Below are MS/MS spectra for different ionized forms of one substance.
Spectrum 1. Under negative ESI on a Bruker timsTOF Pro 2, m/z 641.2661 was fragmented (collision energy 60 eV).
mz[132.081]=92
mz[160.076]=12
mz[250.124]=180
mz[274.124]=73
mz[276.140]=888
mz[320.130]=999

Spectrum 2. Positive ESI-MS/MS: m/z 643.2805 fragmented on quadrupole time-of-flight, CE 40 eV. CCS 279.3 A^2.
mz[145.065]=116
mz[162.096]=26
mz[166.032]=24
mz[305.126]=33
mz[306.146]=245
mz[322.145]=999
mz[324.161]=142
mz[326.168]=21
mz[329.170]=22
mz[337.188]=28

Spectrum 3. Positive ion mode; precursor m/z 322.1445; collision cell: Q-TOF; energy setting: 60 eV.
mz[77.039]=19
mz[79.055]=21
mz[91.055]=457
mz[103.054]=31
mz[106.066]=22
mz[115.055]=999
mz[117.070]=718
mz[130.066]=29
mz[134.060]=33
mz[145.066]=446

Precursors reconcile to 321.1367 from 641.2661 as [2M-H]-, 321.1366 from 643.2805 as [2M+H]+, 321.1372 from 322.1445 as [M+H]+.
FORMULA: C20H19NO3
FRAGMENTS: from the [2M-H]- precursor, 320.130 C20H18NO3-, 276.140 C19H18NO-, 274.124 C19H16NO-, 250.124 C17H16NO-, 132.081 C9H10N-
NAME: rac-(1R,2R)-2-[4-(2,3-dihydro-1H-indene-5-amido)phenyl]cyclopropane-1-carboxylic acid
SMILES: O=C(Nc1ccc(C2CC2C(=O)O)cc1)c1ccc2c(c1)CCC2
